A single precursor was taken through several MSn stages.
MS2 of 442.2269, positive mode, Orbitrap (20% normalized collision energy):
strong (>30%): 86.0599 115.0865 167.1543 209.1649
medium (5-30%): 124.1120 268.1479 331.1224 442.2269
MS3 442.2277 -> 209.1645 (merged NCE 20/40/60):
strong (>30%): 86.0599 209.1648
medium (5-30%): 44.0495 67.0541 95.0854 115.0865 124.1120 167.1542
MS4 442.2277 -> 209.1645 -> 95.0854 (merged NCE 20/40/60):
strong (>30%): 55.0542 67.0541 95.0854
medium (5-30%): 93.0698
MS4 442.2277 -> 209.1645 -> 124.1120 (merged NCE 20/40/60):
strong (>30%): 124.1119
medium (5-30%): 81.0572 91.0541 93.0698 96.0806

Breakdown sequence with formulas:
C23H32N5O2S+ -(C11H11N3OS)-> C12H21N2O+ -(C5H10N2O)-> C7H11+
C23H32N5O2S+ -(C11H11N3OS)-> C12H21N2O+ -(C4H7NO)-> C8H14N+
ADDUCT	[M+H]+
FORMULA	C23H31N5O2S
SMILES	CC(=O)N1CCN(Cc2nnc(C(=O)NCc3ccc(C)cc3)s2)CC12CCCCC2
